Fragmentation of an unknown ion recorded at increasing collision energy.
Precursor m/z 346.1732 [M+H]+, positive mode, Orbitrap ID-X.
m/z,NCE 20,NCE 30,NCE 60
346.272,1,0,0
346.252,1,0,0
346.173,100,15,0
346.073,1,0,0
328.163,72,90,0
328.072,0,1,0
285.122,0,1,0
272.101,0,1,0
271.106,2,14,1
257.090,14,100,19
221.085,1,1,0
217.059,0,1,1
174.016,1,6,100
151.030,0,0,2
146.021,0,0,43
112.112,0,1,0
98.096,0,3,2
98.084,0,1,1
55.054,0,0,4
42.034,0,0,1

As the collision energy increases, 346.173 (C16H23F3N3O2+) gives way to 174.016 (C7H3F3NO+) as the dominant ion.
Fragments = 328.163 C16H21F3N3O+; 271.106 C13H14F3N2O+; 257.090 C12H12F3N2O+; 174.016 C7H3F3NO+; 146.021 C6H3F3N+
Formula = C16H22F3N3O2
Smiles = c1nccc(C(=O)N2CCN(CC(C)(C)O)C(C)C2)c1C(F)(F)F
